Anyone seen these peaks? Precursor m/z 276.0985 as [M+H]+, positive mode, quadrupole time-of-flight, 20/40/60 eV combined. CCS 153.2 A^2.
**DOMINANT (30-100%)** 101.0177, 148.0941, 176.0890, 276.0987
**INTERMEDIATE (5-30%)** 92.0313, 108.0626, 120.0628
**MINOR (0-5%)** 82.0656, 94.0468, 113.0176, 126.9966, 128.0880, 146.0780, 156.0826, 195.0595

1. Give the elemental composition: C11H15F2N3OS
2. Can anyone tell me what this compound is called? 1-(2,2-difluoroethyl)-N-(1,3-thiazol-2-yl)piperidine-3-carboxamide
3. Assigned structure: O=C(Nc1nccs1)C1CCCN(CC(F)F)C1
